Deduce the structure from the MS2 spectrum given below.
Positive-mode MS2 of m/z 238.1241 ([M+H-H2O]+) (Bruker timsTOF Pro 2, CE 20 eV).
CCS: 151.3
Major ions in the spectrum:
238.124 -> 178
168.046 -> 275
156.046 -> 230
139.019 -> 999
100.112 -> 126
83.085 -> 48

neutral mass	255.1271
precursor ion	C13H17FNO2+
fragments	168.046 C8H7FNO2+; 156.046 C7H7FNO2+; 139.019 C7H4FO2+
formula	C13H18FNO3
rdbe	5
groups	amide, phenol, alcohol, benzene ring, aryl fluoride
smiles	CC(C)C(C)(O)CNC(=O)c1cc(F)ccc1O
